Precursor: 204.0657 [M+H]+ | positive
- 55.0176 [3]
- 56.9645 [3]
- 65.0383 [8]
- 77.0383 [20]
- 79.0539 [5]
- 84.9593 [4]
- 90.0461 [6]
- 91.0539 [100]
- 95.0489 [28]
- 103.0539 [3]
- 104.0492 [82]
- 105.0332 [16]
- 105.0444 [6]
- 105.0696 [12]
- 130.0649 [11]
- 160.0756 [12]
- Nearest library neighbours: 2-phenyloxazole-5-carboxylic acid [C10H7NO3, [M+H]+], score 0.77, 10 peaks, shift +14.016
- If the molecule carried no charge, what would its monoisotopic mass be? 203.0582
- Determine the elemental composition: C11H9NO3
- So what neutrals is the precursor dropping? CO2 (carbon dioxide) to 160.0756
- Key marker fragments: 77.0383 = phenyl
- Compound: 4-methyl-2-phenyl-1,3-oxazole-5-carboxylic Acid
- Report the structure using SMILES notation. Cc1nc(-c2ccccc2)oc1C(=O)O
- Which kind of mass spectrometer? Orbitrap ID-X
- CE: NCE 60%
